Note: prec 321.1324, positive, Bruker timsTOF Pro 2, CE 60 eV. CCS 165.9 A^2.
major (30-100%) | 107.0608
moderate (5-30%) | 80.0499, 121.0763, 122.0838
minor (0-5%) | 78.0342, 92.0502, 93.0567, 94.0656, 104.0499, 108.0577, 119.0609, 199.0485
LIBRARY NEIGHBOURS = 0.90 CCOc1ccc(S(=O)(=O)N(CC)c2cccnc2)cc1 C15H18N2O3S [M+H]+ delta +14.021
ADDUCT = [M+H]+
NEUTRAL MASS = 320.1249
FORMULA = C16H15F3N4
FRAGMENTS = 122.0838 C7H10N2+; 107.0608 C6H7N2+; 80.0499 C5H6N+
GROUPS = tertiary amine, benzene ring, pyridine, imidazole, trifluoromethyl
SMILES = CN(Cc1ccncc1)Cc1nc2cc(C(F)(F)F)ccc2[nH]1
